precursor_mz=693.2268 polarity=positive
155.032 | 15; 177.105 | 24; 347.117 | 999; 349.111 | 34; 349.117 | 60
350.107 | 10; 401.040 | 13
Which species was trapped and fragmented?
[2M+H]+
Chemical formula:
C16H18N4O3S
Compound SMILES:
CN1C(=O)CC(CNS(=O)(=O)c2cccnc2)C1c1cccnc1
MS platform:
Bruker timsTOF Pro 2
Collision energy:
40 eV
Collision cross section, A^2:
258.1
